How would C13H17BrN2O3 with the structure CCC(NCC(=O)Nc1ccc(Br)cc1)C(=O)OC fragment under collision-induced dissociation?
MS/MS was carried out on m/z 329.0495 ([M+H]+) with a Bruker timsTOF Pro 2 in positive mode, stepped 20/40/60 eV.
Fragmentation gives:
strong (>30%): 102.0924 [C5H12NO+] 130.0870 [C6H12NO2+] 269.0291 [C11H14BrN2O+]
medium (5-30%): 70.0666 [C4H8N+] 329.0505 [C13H18BrN2O3+]
weak (<5%): 212.0079
CCS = 171.6
